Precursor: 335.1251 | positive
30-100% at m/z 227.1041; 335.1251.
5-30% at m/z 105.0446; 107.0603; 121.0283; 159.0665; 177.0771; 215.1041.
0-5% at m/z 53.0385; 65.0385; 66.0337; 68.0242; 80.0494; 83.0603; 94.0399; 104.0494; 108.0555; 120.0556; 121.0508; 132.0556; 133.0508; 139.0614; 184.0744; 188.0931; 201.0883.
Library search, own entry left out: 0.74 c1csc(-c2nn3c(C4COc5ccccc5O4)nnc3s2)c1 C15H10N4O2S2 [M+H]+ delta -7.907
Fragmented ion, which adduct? [M+H]+
Formulas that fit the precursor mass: C17H14N6O2 (0.0 ppm), C13H25ClF2O3S (-0.8 ppm), C12H24ClFO7 (-4.9 ppm); 40 CHNOPSFCl formulas within 5 ppm
What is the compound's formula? C17H14N6O2
Can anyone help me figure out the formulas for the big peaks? 227.1041 C11H11N6+; 215.1041 C10H11N6+; 121.0283 C7H5O2+
Canonical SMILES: Cn1nccc1-c1ccnc2nc(C3COc4ccccc4O3)nn12
Compound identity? 2-(2,3-dihydro-1,4-benzodioxin-2-yl)-7-(1-methyl-1H-pyrazol-5-yl)[1,2,4]triazolo[1,5-a]pyrimidine
MS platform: Orbitrap ID-X, MSn scans merged into one pseudo-MS2
CE: NCE 20/40/45/60 merged
